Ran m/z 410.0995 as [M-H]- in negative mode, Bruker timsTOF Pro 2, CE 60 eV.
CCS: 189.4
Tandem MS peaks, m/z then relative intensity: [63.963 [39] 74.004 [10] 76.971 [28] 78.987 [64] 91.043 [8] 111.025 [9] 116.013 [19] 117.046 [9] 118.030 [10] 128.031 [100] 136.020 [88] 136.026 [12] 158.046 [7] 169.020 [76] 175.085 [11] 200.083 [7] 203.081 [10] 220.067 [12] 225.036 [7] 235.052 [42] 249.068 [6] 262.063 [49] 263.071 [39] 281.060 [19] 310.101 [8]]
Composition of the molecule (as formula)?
C18H19F2N3O4S
Unsaturation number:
10
Please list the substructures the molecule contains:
amide; aniline nitrogen; sulfonamide; benzene ring; aryl fluoride
Please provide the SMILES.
CCN(CC(=O)Nc1c(F)cccc1F)C(=O)c1cccc(NS(C)(=O)=O)c1
